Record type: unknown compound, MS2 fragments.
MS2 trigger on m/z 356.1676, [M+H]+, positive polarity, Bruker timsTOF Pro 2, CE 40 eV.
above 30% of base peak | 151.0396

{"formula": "C18H23F2NO4", "smiles": "C1CCC(Oc2cc(OC)ccc2C(=O)N2CCOCC(F)(F)C2)C1", "name": "4-[2-(cyclopentyloxy)-4-methoxybenzoyl]-6,6-difluoro-1,4-oxazepane"}
